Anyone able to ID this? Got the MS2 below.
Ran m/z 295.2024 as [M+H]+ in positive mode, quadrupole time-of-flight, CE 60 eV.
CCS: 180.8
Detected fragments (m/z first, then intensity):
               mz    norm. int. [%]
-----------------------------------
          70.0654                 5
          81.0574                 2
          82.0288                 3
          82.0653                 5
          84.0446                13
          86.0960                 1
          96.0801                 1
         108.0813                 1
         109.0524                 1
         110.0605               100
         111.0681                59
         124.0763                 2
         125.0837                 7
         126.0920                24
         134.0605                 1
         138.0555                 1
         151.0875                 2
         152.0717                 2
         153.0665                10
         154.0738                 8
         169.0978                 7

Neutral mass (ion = [M+H]+): 295.2024 - 1.0073 = 294.1951 Da.
Candidates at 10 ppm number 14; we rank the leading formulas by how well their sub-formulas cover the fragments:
C16H26N2O3 +2.7 ppm, 100%
C9H26N8OS +0.3 ppm, 54%
C9H23FN8O2 +7.9 ppm, 50%
C10H27N6O2P +6.2 ppm, 47%
Best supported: C16H26N2O3, mass error +2.7 ppm, RDBE 5.
The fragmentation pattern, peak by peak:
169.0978 C8H13N2O2+, loss of C8H14O
154.0738 C7H10N2O2+, loss of C9H17O
153.0665 C7H9N2O2+, loss of C9H18O
126.0920 C7H12NO+, loss of C9H15NO2
111.0681 C6H9NO+, loss of C10H18NO2
110.0605 C6H8NO+, loss of C10H19NO2
84.0446 C4H6NO+, loss of C12H21NO2
So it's Cc1nc(C(C)C)oc1C(=O)NC1CC(C)(C)OC1(C)C, which fits C16H26N2O3.
